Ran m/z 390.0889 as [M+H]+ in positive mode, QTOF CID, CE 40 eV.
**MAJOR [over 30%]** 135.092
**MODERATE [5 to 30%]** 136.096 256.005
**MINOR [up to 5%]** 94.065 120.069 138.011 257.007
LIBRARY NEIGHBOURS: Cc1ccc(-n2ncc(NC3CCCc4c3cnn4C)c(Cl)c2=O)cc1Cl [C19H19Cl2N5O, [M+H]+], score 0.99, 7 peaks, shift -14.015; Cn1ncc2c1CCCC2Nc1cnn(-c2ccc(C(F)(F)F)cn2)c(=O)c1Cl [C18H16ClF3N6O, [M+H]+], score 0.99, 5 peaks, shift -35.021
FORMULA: C18H17Cl2N5O
FRAGMENTS: 256.005 C10H8Cl2N3O+, 135.092 C8H11N2+
SMILES: Cn1ncc2c1CCCC2Nc1cnn(-c2ccc(Cl)cc2)c(=O)c1Cl
NAME: 4-chloro-2-(4-chlorophenyl)-5-[(1-methyl-4,5,6,7-tetrahydro-1H-indazol-4-yl)amino]-2,3-dihydropyridazin-3-one
